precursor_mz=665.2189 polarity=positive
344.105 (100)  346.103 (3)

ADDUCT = [2M+Na]+
FORMULA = C15H19N3O3S
RDBE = 8
INSTRUMENT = Bruker timsTOF Pro 2
COLLISION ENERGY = 20 eV
CCS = 254.6
